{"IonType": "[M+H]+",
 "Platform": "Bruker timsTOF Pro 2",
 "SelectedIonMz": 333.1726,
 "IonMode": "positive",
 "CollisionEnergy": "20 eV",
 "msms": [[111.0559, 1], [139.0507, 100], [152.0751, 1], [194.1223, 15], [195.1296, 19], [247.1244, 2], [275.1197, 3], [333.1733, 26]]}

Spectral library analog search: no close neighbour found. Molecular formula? C17H21FN4O2. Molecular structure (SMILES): CCCN1CCN(C(=O)CCc2nc(C)no2)c2cc(F)ccc21. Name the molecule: 1-(7-fluoro-4-propyl-1,2,3,4-tetrahydroquinoxalin-1-yl)-3-(3-methyl-1,2,4-oxadiazol-5-yl)propan-1-one.
